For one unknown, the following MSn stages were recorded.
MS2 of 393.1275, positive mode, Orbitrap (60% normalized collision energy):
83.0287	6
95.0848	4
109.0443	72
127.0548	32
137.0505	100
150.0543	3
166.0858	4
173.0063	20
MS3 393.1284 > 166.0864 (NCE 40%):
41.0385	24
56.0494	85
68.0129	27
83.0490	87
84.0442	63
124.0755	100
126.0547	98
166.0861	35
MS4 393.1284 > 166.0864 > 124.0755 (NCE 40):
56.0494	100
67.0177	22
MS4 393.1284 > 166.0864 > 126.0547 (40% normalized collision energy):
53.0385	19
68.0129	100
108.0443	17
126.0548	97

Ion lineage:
C19H22FN2O4S+ -(C10H10FNO2S)-> C9H12NO2+ -(C2H2O)-> C7H10NO+
C19H22FN2O4S+ -(C10H10FNO2S)-> C9H12NO2+ -(C3H4)-> C6H8NO2+
Q: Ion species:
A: [M+H]+
Q: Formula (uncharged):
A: C19H21FN2O4S
Q: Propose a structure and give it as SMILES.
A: C1C(Oc2cc(C)n(C3CC3)c(=O)c2)CN1S(=O)(=O)c1ccc(F)c(C)c1
